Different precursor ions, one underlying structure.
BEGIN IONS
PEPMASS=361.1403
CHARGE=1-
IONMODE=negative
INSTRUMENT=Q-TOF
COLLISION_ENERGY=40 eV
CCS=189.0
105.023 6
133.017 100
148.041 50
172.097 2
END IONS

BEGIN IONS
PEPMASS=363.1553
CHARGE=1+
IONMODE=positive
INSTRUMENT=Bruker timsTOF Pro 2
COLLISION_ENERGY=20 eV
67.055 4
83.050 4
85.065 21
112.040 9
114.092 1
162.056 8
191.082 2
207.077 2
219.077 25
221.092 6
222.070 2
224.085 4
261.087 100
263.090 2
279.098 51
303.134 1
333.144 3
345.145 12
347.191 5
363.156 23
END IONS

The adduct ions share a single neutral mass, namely 362.1476 from 361.1403 as [M-H]-, 362.1480 from 363.1553 as [M+H]+.
formula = C18H22N2O6
fragments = from the [M+H]+ precursor, 345.145 C18H21N2O5+; 279.098 C13H15N2O5+; 261.087 C13H13N2O4+; 219.077 C11H11N2O3+; 85.065 C5H9O+
smiles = c1cc(C#N)cc(OC)c1OCC(=O)N(CCC(=O)O)C1CCOCC1
